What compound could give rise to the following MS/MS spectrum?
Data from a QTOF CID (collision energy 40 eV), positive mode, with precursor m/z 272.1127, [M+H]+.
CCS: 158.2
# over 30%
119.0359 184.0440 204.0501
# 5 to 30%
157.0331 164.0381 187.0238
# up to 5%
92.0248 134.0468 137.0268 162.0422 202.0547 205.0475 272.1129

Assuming [M+H]+, subtracting the adduct gives 272.1127 - 1.0073 = 271.1054 Da for the neutral.
Exam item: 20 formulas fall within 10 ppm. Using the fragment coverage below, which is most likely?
C10H19F2NO3S +0.2 ppm, 71%
C8H13F4N5O -0.7 ppm, 96%
C10H17ClF3N3 -3.3 ppm, 96%
C11H12F3N5 +3.5 ppm, 96%
C13H18FNO2S +4.4 ppm, 93%
Tied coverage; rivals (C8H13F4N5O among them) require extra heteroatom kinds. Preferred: C11H12F3N5, +3.5 ppm, RDBE 7.
Top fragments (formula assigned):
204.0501 C6H5F3N5+, loss of C5H8
187.0238 C6H2F3N4+, loss of C5H11N
184.0440 C6H4F2N5+, loss of C5H9F
164.0381 C6H3FN5+, loss of C5H10F2
119.0359 C5H3N4+, loss of C6H10F3N
Which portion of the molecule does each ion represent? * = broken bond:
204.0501 *Nc1nc(C(F)(F)F)nc2[nH]cnc12
187.0238 *c1nc(C(F)(F)F)nc2[nH]cnc12
119.0359 *c1nc(*)c2nc[nH]c2n1
The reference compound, FC(F)(F)c1nc(NC2CCCC2)c2nc[nH]c2n1, has the formula C11H12F3N5.
